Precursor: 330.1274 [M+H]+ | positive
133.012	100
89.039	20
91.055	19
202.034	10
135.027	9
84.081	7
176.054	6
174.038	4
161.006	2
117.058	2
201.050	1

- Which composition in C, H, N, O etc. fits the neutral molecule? C17H19N3O2S
- Fragment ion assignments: 202.034 C11H8NOS+, 176.054 C10H10NS+, 174.038 C10H8NS+, 84.081 C5H10N+
- SMILES: n1c(C)sc(C(=O)NC2CCCCNC2=O)c1-c1ccccc1
- What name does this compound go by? 2-methyl-N-(2-oxoazepan-3-yl)-4-phenyl-1,3-thiazole-5-carboxamide
- Instrument: Bruker timsTOF Pro 2
- Energy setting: 60 eV
- Collision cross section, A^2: 179.0
